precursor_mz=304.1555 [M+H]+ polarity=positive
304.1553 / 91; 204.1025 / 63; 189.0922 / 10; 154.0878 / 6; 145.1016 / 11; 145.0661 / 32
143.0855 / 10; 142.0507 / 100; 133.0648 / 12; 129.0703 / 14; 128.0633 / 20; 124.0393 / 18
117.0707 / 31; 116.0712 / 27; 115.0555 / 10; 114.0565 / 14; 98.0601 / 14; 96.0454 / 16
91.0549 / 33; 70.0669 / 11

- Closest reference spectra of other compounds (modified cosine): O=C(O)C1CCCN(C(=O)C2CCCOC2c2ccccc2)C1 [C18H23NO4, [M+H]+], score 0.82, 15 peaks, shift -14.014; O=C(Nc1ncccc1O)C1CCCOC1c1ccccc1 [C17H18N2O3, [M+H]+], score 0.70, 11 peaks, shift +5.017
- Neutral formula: C17H21NO4
- Which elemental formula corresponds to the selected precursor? C17H22NO4+
- Annotate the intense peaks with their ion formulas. 204.1025 C12H14NO2+, 145.0661 C10H9O+, 142.0507 C6H8NO3+, 128.0633 C10H8+, 124.0393 C6H6NO2+, 117.0707 C9H9+, 116.0712 C5H10NO2+, 91.0549 C7H7+
- Characteristic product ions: 91.0549 = benzyl/tropylium
- How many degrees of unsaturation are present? 8
- Structure, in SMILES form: O=C(O)C1CCN(C(=O)C2CCCOC2c2ccccc2)C1
- MS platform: Bruker timsTOF Pro 2
- CE: stepped 20/40/60 eV
